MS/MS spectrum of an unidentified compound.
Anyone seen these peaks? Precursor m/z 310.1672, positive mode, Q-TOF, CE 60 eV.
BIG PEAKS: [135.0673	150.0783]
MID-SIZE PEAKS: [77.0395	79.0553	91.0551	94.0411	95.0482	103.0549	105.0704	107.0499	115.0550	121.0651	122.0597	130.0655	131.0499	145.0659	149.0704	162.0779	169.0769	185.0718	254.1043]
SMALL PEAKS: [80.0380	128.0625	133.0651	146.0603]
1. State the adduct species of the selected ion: [M+H]+
2. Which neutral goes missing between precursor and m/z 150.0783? C11H12O
3. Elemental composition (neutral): C17H19N5O
4. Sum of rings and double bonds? 11
5. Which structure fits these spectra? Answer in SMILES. Cc1nc2ccc(NCc3ccccc3OCC3CC3)nn2n1
